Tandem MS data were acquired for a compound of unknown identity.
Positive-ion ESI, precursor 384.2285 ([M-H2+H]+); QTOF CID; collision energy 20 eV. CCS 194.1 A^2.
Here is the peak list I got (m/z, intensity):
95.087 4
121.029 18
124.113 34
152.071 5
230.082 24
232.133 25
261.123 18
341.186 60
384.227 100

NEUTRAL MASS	385.2365
PRECURSOR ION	C22H30N3O3+
FRAGMENTS	341.186 C20H25N2O3+, 232.133 C14H18NO2+, 124.113 C8H14N+
FORMULA	C22H31N3O3
RDBE	9
GROUPS	amide, tertiary amine, benzene ring
SMILES	Cc1noc(C)c1COc1ccc(C(=O)NCC2(N(C)C)CCCCC2)cc1
